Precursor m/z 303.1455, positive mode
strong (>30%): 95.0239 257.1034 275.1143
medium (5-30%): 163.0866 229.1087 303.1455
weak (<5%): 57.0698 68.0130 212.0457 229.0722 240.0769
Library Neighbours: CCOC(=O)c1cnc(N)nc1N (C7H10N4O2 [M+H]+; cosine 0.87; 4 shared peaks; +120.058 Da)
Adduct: [M+H]+
Neutral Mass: 302.1379
Formula: C15H18N4O3
Smiles: CCOC(=O)c1cnc(Nc2ccc(OCC)cc2)nc1N
Instrument: Orbitrap ID-X
Collision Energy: NCE 45%
